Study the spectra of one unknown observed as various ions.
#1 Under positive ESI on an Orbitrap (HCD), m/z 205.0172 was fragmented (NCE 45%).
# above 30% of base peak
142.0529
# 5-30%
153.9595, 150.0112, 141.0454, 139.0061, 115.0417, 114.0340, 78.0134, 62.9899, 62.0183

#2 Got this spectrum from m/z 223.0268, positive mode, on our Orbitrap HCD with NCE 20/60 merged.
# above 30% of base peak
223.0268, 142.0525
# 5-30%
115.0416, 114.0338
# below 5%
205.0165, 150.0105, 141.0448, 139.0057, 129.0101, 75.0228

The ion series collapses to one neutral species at 222.0205 from 205.0172 as [M+H-H2O]+, 222.0195 from 223.0268 as [M+H]+.
FORMULA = C10H7ClN2O2
FRAGMENTS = from the [M+H]+ precursor, 205.0165 C10H6ClN2O+; 142.0525 C9H6N2+
SMILES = O=C(O)c1ccn(-c2ccccc2Cl)n1
